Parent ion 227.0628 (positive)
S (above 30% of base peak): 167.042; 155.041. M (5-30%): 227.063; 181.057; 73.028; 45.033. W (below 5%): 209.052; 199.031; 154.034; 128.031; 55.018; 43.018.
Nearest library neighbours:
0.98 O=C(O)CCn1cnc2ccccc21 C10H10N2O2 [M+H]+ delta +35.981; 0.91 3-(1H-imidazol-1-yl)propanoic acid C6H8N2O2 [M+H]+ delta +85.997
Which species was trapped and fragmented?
[M+H]+
From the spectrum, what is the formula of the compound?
C10H8F2N2O2
Main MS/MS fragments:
181.057 C9H7F2N2+, 167.042 C8H5F2N2+, 155.041 C7H5F2N2+, 73.028 C3H5O2+, 55.018 C3H3O+, 45.033 C2H5O+, 43.018 C2H3O+
Which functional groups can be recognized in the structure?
carboxylic acid; benzene ring; imidazole; aryl fluoride
Predicted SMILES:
O=C(O)CCn1cnc2cc(F)c(F)cc21
Which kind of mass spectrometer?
Orbitrap ID-X
Which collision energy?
NCE 45%
